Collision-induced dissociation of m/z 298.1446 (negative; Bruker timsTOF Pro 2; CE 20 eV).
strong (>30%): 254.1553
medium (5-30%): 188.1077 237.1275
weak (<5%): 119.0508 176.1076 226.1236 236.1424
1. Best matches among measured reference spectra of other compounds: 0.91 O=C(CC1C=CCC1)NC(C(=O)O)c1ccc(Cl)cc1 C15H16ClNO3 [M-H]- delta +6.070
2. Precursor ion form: [M-H]-
3. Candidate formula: C18H21NO3
4. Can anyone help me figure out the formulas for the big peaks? 254.1553 C17H20NO-, 237.1275 C17H17O-, 188.1077 C12H14NO-
5. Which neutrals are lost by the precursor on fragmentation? CO2 (carbon dioxide) to 254.1553
6. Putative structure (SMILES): CCC(NC(=O)C1CC2C=CC1C2)(C(=O)O)c1ccccc1
